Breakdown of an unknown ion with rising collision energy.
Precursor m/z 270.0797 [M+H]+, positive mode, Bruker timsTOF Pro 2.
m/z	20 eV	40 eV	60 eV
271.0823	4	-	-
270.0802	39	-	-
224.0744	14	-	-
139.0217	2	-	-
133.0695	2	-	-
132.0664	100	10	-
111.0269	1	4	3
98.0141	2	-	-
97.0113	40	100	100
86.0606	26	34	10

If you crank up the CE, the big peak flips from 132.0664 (C5H10NO3+) to 97.0113 (C5H5S+).
Determine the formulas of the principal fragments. 224.0744 C11H14NO2S+; 132.0664 C5H10NO3+; 97.0113 C5H5S+; 86.0606 C4H8NO+. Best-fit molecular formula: C12H15NO4S. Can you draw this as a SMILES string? c1(CCC(=O)N2CCOC(C(=O)O)C2)cccs1.
